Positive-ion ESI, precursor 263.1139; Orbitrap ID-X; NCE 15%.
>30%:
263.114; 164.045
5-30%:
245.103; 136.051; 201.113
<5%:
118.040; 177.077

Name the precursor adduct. [M+H]+
What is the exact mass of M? 262.1066
Formula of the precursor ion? C12H15N4O3+
Annotate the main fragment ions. 245.103 C12H13N4O2+; 201.113 C11H13N4+; 177.077 C8H9N4O+; 118.040 C6H4N3+
Calculated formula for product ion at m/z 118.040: C6H4N3+
Losses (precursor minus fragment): H2O (water) to 245.103
Assigned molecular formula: C12H14N4O3
Equivalents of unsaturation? 8
Which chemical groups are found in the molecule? carboxylic acid, amide, pyrimidine
Structure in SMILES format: C(CC(=O)O)CN(C)C(=O)c1ncnc2[nH]ccc12
